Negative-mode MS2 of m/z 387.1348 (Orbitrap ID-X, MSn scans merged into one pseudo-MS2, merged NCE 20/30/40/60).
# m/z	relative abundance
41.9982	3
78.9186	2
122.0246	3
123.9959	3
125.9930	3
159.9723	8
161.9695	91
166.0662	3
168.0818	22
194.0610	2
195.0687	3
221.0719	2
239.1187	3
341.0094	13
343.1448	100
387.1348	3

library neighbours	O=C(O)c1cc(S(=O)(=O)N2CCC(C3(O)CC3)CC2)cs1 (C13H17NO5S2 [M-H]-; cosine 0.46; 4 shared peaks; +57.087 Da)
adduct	[M-H]-
formula	C23H20N2O4
precursor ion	C23H19N2O4-
groups	carboxylic acid; amide; benzene ring
smiles	O=C(O)c1ccccc1C(=O)Nc1cccc(C(=O)N(CC)c2ccccc2)c1
name	2-({3-[(ETHYLANILINO)CARBONYL]ANILINO}CARBONYL)-BENZOIC ACID
